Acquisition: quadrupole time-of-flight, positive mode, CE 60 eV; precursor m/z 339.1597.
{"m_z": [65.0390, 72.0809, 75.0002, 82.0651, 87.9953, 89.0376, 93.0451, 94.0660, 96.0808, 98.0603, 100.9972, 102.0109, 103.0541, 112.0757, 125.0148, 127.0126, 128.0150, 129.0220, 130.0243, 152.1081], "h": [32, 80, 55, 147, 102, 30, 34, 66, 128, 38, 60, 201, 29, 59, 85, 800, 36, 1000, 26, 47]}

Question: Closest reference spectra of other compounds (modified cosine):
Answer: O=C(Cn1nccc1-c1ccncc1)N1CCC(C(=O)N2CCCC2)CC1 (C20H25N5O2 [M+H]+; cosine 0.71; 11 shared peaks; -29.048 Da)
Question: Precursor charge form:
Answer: [M+H]+
Question: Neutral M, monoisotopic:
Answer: 338.1510
Question: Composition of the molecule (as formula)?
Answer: C16H23ClN4O2
Question: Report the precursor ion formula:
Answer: C16H24ClN4O2+
Question: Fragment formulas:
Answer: 129.0220 C5H6ClN2+; 96.0808 C6H10N+; 94.0660 C6H8N+; 82.0651 C5H8N+; 72.0809 C4H10N+
Question: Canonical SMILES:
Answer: Cc1c(Cl)cnn1CC(=O)N1CCC(C(=O)N2CCCC2)CC1
